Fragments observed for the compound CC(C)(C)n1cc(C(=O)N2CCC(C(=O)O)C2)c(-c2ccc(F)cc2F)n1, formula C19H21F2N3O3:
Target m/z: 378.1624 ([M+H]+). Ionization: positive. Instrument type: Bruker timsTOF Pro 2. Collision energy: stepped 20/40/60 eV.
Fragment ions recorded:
116.0715: 2 C5H10NO2+, 151.0361: 3, 152.0317: 5, 180.0263: 12, 207.0374: 100 C10H5F2N2O+, 263.0997: 15 C14H13F2N2O+, 322.1010: 6 C15H14F2N3O3+, 378.1634: 49 C19H22F2N3O3+
Collision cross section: 190.7
